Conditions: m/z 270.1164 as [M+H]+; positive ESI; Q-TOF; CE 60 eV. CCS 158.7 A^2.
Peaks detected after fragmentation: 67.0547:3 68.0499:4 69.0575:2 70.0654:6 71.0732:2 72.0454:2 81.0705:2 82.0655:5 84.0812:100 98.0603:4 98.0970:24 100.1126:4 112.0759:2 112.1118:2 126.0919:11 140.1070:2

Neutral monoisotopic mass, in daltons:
269.1086
What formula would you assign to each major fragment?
126.0919 C7H12NO+; 98.0970 C6H12N+; 84.0812 C5H10N+; 82.0655 C5H8N+; 70.0654 C4H8N+
Loss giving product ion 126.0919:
C6H8O2S
What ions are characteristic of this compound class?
84.0812 = tetrahydropyridinium (piperidine type)
Which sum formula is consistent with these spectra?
C13H19NO3S
What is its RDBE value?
5
Does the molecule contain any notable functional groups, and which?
amide; piperidine; furan
Best-matching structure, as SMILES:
Cc1occc1S(=O)CC(=O)N1CCC(C)CC1
